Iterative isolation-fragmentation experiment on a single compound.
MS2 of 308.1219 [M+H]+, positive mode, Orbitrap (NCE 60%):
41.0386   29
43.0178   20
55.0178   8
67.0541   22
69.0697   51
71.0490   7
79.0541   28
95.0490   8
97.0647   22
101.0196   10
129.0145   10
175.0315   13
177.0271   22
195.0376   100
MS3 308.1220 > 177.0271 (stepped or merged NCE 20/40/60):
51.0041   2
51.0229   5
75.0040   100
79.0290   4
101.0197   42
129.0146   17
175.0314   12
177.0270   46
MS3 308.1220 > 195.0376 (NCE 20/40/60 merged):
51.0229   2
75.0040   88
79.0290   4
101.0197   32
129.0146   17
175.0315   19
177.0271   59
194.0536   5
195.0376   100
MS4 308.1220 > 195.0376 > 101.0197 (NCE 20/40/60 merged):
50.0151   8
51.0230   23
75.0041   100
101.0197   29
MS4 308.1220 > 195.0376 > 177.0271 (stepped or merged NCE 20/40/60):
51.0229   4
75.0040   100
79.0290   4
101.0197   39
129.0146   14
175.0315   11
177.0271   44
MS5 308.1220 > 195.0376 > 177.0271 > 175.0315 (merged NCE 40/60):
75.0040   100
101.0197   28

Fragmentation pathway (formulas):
C12H17F3N3O3+ -(C6H13NO2)-> C6H4F3N2O+
{"formula": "C12H16F3N3O3", "smiles": "c1(C(F)(F)F)[nH]nc(C(=O)NC2(CCO)CCOC2)c1C"}
